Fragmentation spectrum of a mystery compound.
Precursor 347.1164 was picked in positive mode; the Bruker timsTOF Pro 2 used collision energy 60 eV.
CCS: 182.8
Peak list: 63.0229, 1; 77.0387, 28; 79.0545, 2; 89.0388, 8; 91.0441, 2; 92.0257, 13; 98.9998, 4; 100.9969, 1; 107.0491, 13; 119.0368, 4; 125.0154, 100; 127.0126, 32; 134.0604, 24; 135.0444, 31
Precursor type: [M+H]+. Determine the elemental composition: C18H19ClN2O3. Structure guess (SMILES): O=C(NC(=O)CN(C)Cc1ccccc1Cl)c1ccc(OC)cc1.
